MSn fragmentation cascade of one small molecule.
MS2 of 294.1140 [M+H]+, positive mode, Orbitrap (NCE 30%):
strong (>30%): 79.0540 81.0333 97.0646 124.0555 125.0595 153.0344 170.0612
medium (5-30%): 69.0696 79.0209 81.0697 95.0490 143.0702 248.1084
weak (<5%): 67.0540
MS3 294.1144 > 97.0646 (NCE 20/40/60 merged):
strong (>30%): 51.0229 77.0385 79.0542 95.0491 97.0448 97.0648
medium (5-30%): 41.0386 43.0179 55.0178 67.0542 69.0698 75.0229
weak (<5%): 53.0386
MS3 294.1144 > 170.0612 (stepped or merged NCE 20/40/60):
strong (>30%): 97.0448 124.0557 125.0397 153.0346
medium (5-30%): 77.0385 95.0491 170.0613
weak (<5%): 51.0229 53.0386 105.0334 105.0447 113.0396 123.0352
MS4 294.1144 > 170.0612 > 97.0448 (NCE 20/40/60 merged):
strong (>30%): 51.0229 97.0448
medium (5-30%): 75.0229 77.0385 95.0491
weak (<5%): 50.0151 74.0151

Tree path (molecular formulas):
C15H17FNO4+ -(C9H8FNO3)-> C6H9O+
C15H17FNO4+ -(C7H8O2)-> C8H9FNO2+ -(C2H3NO2)-> C6H6F+
Q: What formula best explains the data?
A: C15H16FNO4
Q: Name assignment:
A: 2-(2-fluorophenyl)-2-({7-oxabicyclo[2.2.1]heptan-2-yl}formamido)acetic acid
Q: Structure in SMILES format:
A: O=C(O)C(NC(=O)C1CC2CCC1O2)c1ccccc1F
